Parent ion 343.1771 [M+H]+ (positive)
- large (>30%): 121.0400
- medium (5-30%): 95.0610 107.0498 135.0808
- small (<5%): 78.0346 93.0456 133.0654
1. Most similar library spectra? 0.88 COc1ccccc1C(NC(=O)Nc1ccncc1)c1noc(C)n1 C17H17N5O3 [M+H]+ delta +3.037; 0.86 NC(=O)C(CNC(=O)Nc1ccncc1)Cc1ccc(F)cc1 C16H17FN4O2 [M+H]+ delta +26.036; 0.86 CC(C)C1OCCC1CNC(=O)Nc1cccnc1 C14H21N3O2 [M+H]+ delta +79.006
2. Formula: C18H22N4O3
3. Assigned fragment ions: 121.0400 C6H5N2O+; 107.0498 C7H7O+; 95.0610 C5H7N2+
4. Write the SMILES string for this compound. CCOc1ccc(CC(CNC(=O)Nc2ccncc2)C(N)=O)cc1
5. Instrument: Bruker timsTOF Pro 2
6. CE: 60 eV
7. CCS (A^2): 192.3
